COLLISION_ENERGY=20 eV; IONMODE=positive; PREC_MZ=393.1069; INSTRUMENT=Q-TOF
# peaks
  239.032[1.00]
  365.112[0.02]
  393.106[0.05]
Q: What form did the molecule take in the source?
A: [M+H]+
Q: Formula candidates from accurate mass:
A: C15H25N2O4PS2 (+0.7 ppm), C10H18F2N4O10 (+1.3 ppm), C19H15F3N2O4 (+3.1 ppm), C17H20N4O3S2 (+5.0 ppm), C11H17ClN8O6 (+9.3 ppm); 189 CHNOPSFCl formulas within 10 ppm
Q: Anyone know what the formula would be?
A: C19H15F3N2O4
Q: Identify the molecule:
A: N-cyclopropyl-N-(2,5-dioxopyrrolidin-3-yl)-5-[3-(trifluoromethyl)phenyl]furan-2-carboxamide
Q: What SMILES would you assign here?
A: O=C1CC(N(C(=O)c2ccc(-c3cccc(C(F)(F)F)c3)o2)C2CC2)C(=O)N1
